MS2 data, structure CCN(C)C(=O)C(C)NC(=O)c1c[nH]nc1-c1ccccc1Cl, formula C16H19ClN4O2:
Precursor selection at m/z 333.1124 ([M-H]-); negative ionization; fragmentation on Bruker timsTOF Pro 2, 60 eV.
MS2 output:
169.0398 (100, C10H5N2O-), 177.0223 (61, C9H6ClN2-), 202.0311 (13), 210.0665 (9, C12H8N3O-)
CCS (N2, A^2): 178.1
